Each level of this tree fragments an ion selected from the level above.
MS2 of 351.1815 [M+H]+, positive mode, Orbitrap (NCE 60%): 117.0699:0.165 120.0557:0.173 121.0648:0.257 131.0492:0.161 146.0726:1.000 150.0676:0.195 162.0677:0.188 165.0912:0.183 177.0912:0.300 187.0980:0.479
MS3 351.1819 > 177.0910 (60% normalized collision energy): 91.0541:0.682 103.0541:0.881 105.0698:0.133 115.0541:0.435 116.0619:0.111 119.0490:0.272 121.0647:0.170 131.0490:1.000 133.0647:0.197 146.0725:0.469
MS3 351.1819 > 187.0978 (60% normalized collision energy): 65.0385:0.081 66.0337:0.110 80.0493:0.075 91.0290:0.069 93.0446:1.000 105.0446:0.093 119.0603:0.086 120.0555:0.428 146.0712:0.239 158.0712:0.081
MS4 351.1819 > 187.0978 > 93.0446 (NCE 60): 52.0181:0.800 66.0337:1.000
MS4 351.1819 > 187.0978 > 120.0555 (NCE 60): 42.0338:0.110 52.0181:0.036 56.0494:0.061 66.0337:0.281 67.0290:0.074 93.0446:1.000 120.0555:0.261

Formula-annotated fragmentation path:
C20H23N4O2+ -(C9H10N4)-> C11H13O2+
C20H23N4O2+ -(C10H12O2)-> C10H11N4+ -(C4H5N)-> C6H6N3+
- Elemental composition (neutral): C20H22N4O2
- Putative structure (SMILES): COc1cc2c(cc1OC)CN(c1nccn3nc(C4CC4)cc13)CC2
